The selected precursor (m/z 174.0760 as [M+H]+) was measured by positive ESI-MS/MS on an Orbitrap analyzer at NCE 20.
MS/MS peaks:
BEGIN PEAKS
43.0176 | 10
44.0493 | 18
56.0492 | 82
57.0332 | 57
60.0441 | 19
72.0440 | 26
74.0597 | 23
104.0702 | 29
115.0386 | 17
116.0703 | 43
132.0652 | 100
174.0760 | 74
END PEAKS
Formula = C7H11NO4
Smiles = CC(=O)N1CC(OCC(=O)O)C1
